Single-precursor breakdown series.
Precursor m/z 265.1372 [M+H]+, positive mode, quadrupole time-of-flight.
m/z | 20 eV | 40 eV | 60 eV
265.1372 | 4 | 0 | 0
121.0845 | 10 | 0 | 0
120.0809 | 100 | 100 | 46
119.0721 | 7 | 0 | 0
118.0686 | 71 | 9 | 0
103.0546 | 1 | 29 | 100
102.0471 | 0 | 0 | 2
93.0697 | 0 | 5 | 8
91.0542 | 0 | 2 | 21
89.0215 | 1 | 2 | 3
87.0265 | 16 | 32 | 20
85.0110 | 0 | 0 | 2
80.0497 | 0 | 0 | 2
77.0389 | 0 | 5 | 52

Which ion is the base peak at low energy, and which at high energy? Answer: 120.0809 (C8H10N+) and 103.0546 (C8H7+), respectively.
{"fragments": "120.0809 C8H10N+; 118.0686 C5H12NS+; 103.0546 C8H7+; 91.0542 C7H7+; 87.0265 C4H7S+; 77.0389 C6H5+", "formula": "C14H20N2OS", "smiles": "CN(C(=O)C(N)Cc1ccccc1)C1CCSC1"}
